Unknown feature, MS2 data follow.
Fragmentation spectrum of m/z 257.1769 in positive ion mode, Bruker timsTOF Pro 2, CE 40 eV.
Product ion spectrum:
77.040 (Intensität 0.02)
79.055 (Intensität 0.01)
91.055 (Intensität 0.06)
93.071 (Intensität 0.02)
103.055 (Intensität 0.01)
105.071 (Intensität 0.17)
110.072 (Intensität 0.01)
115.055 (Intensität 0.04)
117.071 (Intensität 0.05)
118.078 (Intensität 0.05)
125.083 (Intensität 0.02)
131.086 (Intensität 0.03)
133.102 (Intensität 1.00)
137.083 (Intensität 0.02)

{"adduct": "[M+H]+", "precursor_ion": "C15H21N4+", "diagnostic_ions": "91.055 = benzyl/tropylium", "formula": "C15H20N4", "smiles": "c1(C)cc(C)cc(C)c1CNc1nnc(C)c(C)n1"}
